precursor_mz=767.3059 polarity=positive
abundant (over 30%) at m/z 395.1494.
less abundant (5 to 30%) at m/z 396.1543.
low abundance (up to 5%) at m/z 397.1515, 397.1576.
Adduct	[2M+Na]+
Formula	C19H21FN4O3
Fragments	395.1494 C19H21FN4NaO3+
Instrument	Bruker timsTOF Pro 2
Collision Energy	40 eV
Ccs	281.3
